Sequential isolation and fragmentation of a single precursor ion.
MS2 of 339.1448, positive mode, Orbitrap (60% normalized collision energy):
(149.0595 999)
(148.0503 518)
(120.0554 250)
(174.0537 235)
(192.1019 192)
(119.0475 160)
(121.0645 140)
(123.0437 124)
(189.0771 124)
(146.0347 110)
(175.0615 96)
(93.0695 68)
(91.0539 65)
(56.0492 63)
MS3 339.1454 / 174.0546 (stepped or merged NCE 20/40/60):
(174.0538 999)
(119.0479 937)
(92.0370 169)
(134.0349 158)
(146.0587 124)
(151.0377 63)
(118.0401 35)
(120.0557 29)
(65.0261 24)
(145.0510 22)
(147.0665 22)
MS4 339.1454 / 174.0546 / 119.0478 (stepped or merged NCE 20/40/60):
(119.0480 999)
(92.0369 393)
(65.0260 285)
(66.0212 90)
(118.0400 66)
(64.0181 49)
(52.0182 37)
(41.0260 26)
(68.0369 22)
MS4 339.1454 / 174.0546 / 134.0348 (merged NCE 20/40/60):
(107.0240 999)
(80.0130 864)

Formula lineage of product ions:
C18H19N4O3+, minus C8H11N3O gives C10H8NO2+
Question: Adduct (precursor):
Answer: [M+H]+
Question: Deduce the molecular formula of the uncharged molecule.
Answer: C18H18N4O3
Question: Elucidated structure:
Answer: CCN(Cc1ccc2c(c1)OCCO2)C(=O)c1cnc2nc[nH]c2c1
